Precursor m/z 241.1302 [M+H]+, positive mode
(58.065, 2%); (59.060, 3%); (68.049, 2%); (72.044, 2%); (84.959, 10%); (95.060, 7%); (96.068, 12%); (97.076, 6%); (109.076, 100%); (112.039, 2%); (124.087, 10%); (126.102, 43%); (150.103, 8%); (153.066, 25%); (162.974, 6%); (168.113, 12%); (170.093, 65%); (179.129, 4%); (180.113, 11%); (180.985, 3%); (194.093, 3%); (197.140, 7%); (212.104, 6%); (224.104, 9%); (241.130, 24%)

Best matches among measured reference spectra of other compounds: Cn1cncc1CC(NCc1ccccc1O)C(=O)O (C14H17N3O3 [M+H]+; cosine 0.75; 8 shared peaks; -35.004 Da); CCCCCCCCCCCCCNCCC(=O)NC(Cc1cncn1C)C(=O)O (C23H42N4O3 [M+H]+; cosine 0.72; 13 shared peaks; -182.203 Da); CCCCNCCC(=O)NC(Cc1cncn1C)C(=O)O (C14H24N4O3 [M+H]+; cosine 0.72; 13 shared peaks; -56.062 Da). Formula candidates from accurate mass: C7H17FN4O4 (-1.9 ppm), C10H16N4O3 (+2.8 ppm), C8H18F2N4S (+3.7 ppm), C8H21N2O4P (-4.0 ppm); 5 CHNOPSFCl formulas within 5 ppm. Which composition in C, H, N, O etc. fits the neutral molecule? C10H16N4O3. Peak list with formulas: 170.093 C7H12N3O2+, 153.066 C7H9N2O2+, 126.102 C6H12N3+, 109.076 C6H9N2+, 96.068 C5H8N2+. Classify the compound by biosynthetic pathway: Amino acids and Peptides / Small peptides. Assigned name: Anserine. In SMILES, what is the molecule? Cn1cncc1CC(NC(=O)CCN)C(=O)O. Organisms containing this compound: Pyropia yezoensis, Caenorhabditis elegans. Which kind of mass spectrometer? Orbitrap ID-X. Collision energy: NCE 30.
